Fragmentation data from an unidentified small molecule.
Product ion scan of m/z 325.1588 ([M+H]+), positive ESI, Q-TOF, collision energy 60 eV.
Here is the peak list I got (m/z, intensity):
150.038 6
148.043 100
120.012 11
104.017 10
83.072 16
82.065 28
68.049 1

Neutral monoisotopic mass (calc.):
324.1508
Calculated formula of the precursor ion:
C16H25N2O3S+
m/z 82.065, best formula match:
C5H8N+
Anyone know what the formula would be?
C16H24N2O3S
How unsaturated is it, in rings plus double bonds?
6
Structure, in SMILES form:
CCCCc1ccc(NC(=O)CN2CCS(=O)(=O)CC2)cc1
